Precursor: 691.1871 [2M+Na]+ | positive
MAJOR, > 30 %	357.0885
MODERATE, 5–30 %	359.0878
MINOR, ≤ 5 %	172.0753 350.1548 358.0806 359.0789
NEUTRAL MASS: 334.0987
FORMULA: C16H18N2O4S
PRECURSOR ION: C32H36N4NaO8S2+
INSTRUMENT: Bruker timsTOF Pro 2
COLLISION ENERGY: 40 eV
CCS: 251.8
